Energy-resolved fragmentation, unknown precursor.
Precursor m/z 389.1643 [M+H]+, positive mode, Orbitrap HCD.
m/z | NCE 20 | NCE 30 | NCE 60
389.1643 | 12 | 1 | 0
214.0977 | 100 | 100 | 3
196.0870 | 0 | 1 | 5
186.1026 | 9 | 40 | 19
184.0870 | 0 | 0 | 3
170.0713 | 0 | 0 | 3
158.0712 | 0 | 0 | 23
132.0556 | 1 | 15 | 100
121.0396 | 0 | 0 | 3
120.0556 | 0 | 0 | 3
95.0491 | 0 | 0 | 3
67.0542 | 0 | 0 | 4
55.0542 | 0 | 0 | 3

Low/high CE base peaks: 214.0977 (C12H12N3O+) / 132.0556 (C7H6N3+).
Fragment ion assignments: 214.0977 C12H12N3O+, 186.1026 C11H12N3+, 158.0712 C9H8N3+, 132.0556 C7H6N3+. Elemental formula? C19H24N4O3S. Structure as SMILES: N#Cc1ccc(N2CCC(C(=O)N(C3CC3)C3CCS(=O)(=O)C3)CC2)nc1.
